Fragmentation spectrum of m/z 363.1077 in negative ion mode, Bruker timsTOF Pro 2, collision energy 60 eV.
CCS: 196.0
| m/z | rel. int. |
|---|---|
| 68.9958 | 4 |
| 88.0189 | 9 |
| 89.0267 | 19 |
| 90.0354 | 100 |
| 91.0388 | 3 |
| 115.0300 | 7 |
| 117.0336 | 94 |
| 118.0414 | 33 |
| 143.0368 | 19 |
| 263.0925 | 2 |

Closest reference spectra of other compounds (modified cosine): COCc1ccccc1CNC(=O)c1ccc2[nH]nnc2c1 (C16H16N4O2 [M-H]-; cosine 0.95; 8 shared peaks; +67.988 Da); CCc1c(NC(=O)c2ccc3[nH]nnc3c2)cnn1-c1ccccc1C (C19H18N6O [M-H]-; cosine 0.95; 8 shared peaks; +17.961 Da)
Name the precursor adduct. [M-H]-
Which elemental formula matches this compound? C17H15F3N4O2
Exercise: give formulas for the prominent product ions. 143.0368 C7H3N4-, 118.0414 C6H4N3-, 117.0336 C8H5O-
Calc. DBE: 11
Library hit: N-({4-[(2,2,2-trifluoroethoxy)methyl]phenyl}methyl)-1H-1,2,3-benzotriazole-5-carboxamide
Suggested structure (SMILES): O=C(NCc1ccc(COCC(F)(F)F)cc1)c1ccc2[nH]nnc2c1
